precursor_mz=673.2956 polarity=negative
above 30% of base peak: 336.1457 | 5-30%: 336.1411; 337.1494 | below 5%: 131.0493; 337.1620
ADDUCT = [2M-H]-
NEUTRAL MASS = 337.1514
FORMULA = C16H18F3N5
INSTRUMENT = Bruker timsTOF Pro 2
COLLISION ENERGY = 20 eV
CCS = 262.9
